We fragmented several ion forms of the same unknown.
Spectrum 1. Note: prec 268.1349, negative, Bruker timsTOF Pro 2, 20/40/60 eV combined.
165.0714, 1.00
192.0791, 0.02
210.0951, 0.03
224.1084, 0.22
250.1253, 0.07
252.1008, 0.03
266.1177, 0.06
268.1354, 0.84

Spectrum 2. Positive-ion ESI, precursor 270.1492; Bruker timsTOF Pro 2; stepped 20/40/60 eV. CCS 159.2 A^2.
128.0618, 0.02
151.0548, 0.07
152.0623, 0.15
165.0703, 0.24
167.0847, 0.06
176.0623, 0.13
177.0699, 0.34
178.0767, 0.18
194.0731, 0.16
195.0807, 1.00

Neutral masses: 269.1422 from 268.1349 as [M-H]-, 269.1419 from 270.1492 as [M+H]+.
Q: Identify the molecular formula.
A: C17H19NO2
Q: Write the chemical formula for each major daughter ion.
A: from the [M-H]- precursor, 250.1253 C17H16NO-; 224.1084 C15H14NO-; 165.0714 C13H9-
Q: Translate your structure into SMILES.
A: CC(O)CNC(=O)c1ccccc1Cc1ccccc1
